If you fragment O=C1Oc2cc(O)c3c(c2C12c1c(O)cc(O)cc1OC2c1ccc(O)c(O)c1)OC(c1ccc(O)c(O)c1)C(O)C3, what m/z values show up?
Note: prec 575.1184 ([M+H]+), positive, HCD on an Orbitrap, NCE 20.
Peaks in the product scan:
**over 30%** 395.0769	423.0716
**5 to 30%** 123.0437	285.0396	435.0713	575.1147
